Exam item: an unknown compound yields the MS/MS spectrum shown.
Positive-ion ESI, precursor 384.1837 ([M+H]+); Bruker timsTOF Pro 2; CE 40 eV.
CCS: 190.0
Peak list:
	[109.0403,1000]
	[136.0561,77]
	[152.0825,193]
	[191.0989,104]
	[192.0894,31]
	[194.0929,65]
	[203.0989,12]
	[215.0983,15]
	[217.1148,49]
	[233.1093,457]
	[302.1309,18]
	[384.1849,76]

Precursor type [M+H]+; M(neutral) = 384.1837 - 1.0073 = 383.1764 Da.
Mass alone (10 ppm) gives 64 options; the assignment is C20H22FN5O2, error +1.7 ppm, RDBE 12.
The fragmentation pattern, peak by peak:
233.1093 C13H14FN2O+, loss of C7H9N3O
217.1148 C13H14FN2+, loss of C7H9N3O2
194.0929 C9H12N3O2+, loss of C11H11FN2
191.0989 C11H12FN2+, loss of C9H11N3O2
Matched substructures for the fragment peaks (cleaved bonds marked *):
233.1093 *OCC(*)c1c(C)nn(-c2ccccc2F)c1C
217.1148 *CC(*)c1c(C)nn(-c2ccccc2F)c1C
194.0929 *C1COCCN1C(=O)c1ccnn1C
191.0989 *c1c(C)nn(-c2ccccc2F)c1C
Confirmed: Cc1nn(-c2ccccc2F)c(C)c1C1COCCN1C(=O)c1ccnn1C (C20H22FN5O2).
